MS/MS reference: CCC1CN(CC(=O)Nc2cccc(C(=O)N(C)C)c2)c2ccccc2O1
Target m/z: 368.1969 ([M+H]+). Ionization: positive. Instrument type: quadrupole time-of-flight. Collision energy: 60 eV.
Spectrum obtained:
94.0655 25
120.0446 59
122.0601 23
134.0603 100
146.0606 23
147.0681 78
160.0761 25
176.1074 72
CCS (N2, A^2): 190.7
